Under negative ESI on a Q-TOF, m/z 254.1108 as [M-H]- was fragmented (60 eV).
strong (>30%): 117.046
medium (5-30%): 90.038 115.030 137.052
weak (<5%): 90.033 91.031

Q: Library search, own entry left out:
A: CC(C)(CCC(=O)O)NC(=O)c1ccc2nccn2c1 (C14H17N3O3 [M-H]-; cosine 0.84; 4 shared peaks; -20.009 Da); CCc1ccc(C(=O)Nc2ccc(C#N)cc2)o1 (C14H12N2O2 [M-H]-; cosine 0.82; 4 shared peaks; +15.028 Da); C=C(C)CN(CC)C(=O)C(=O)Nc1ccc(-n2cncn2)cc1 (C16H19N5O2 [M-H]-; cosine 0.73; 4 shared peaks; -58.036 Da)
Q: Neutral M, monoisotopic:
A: 255.1183
Q: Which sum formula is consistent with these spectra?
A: C12H15F2N3O
Q: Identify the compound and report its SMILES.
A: Cc1cc(NC(=O)NC2CC2C)cnc1C(F)F
